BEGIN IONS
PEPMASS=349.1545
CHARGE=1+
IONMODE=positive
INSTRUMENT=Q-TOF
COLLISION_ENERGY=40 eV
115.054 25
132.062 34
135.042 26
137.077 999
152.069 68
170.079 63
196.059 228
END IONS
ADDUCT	[M+H]+
NEUTRAL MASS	348.1461
PRECURSOR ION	C16H21F4N2O2+
FRAGMENTS	196.059 C7H9F3NO2+; 170.079 C6H11F3NO+; 152.069 C6H9F3N+; 137.077 C9H10F+; 132.062 C6H8F2N+
FORMULA	C16H20F4N2O2
RDBE	6
GROUPS	alcohol; urea; benzene ring; piperidine; trifluoromethyl; aryl fluoride
SMILES	Cc1cc(CNC(=O)N2CCC(O)(C(F)(F)F)CC2)cc(C)c1F
